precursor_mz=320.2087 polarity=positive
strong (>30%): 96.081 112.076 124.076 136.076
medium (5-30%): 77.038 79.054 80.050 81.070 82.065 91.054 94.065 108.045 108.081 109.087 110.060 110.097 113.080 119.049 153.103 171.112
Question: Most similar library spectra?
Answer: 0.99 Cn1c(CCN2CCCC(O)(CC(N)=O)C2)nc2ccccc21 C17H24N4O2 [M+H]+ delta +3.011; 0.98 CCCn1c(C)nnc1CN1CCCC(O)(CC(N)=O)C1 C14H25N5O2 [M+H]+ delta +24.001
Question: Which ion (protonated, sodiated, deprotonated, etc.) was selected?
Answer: [M+H]+
Question: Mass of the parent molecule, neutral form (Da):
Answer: 319.2008
Question: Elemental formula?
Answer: C16H25N5O2
Question: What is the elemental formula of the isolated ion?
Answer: C16H26N5O2+
Question: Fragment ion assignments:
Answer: 136.076 C8H10NO+, 112.076 C6H10NO+, 96.081 C6H10N+
Question: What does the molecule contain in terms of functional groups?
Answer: amide; alcohol; tertiary amine; piperidine
Question: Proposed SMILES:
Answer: NC(=O)CC1(O)CCCN(Cc2nnc(C3CC3)n2C2CC2)C1
Question: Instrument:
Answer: Bruker timsTOF Pro 2
Question: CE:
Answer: 60 eV
Question: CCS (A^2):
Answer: 176.7
